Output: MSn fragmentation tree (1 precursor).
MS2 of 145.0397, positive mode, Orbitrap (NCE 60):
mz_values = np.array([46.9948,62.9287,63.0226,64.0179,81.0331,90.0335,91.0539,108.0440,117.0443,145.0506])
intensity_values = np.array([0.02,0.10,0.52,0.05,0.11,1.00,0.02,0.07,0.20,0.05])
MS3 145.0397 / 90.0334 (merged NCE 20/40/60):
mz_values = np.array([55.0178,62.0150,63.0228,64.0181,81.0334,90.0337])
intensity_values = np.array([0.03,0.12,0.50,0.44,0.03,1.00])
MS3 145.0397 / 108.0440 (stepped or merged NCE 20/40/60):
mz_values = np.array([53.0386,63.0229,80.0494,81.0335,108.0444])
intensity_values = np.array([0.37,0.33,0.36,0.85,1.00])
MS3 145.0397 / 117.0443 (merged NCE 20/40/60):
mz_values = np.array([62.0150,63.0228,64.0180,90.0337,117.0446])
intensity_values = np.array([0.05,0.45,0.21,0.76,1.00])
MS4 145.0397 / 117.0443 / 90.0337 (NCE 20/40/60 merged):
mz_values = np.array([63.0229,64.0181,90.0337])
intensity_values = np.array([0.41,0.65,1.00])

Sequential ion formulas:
C8H5N2O+, minus C2HNO gives C6H4N+
C8H5N2O+, minus CO gives C7H5N2+, minus CHN gives C6H4N+
adduct: [M+H-H2O]+
formula: C8H6N2O2
smiles: O=C(O)c1cccc2[nH]cnc12
